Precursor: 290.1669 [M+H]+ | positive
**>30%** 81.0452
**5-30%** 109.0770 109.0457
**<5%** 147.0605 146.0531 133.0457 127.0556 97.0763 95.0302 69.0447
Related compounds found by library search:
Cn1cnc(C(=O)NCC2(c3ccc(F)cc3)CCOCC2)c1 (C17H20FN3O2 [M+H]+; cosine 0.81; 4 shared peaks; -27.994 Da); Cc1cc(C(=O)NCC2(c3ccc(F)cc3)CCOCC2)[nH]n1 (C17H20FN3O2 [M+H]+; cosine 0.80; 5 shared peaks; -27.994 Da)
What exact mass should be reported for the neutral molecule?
289.1590
What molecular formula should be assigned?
C16H20FN3O
What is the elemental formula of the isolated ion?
C16H21FN3O+
Write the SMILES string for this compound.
c1cnn(CC)c1CN1CC(O)CC1c1ccc(F)cc1
Instrument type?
Bruker timsTOF Pro 2
Energy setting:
60 eV
CCS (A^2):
164.5
